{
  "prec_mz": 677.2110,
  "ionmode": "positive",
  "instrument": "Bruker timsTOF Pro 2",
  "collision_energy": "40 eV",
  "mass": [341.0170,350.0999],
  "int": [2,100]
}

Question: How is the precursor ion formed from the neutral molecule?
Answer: [2M+Na]+
Question: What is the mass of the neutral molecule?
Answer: 327.1107
Question: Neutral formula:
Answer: C18H17NO5
Question: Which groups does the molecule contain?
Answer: carboxylic acid, amide, methoxy, benzene ring
Question: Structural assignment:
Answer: O(C)c1ccccc1OCC(=O)N1CC(C(=O)O)c2ccccc21
